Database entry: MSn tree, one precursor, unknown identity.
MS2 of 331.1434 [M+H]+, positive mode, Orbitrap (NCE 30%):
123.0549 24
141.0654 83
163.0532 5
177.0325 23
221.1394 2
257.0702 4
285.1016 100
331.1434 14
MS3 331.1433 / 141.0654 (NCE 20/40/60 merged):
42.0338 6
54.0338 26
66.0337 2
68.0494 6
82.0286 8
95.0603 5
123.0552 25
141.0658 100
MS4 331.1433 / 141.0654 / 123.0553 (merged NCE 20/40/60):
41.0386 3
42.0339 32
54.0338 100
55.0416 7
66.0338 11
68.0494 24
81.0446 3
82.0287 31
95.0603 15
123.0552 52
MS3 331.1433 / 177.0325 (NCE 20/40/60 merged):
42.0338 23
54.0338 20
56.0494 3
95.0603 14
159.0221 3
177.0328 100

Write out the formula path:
C13H23N4O4S+, minus C7H14N2O2S gives C6H9N2O2+, minus H2O gives C6H7N2O+
C13H23N4O4S+, minus C8H14N2O gives C5H9N2O3S+
formula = C13H22N4O4S
smiles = CCOC(=O)N1CCCN(S(=O)(=O)c2cn(C)c(C)n2)CC1
